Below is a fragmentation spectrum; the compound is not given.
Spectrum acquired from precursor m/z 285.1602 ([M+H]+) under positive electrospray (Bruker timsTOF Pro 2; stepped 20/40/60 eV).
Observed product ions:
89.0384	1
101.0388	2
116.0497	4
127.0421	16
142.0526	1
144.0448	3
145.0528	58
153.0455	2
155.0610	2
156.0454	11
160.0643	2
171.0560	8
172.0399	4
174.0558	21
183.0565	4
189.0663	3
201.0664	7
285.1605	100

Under [M+H]+, neutral M equals 285.1602 - 1.0073 = 284.1529 Da.
Considering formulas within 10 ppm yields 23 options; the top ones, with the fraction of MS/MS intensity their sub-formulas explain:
C8H22FN6O2P +1.2 ppm, 84%
C17H20N2O2 +1.6 ppm, 100%
C12H21ClN6 +4.6 ppm, 68%
Best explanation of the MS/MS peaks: C17H20N2O2 (+1.6 ppm, RDBE 9).
Explained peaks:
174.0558 C10H8NO2+, loss of C7H13N
171.0560 C10H7N2O+, loss of C7H14O
156.0454 C10H6NO+, loss of C7H15NO
145.0528 C9H7NO+, loss of C8H14NO
127.0421 C9H5N+, loss of C8H16NO2
Formula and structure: C17H20N2O2; CC(C)(CNC(=O)c1cccc2cc(O)ncc12)C1CC1
